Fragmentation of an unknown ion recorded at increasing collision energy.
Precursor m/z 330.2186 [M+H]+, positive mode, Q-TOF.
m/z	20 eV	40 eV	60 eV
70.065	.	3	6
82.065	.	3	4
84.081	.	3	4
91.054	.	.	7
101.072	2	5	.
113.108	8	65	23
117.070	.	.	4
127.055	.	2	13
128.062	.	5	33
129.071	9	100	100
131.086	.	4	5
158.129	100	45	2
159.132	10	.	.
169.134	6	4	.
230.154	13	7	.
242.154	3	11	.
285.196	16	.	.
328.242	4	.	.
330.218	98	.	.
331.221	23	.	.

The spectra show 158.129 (C7H16N3O+) as the strongest signal at low energy, with 129.071 (C10H9+) taking its place at high energy.
FRAGMENTS	285.196 C18H25N2O+, 242.154 C16H20NO+, 230.154 C15H20NO+, 158.129 C7H16N3O+, 129.071 C10H9+, 128.062 C10H8+, 127.055 C10H7+, 113.108 C6H13N2+
FORMULA	C19H27N3O2
SMILES	NC(=O)CN1CCCN(C(=O)CC2CCc3ccccc3C2)CC1
NAME	2-{4-[2-(1,2,3,4-tetrahydronaphthalen-2-yl)acetyl]-1,4-diazepan-1-yl}acetamide
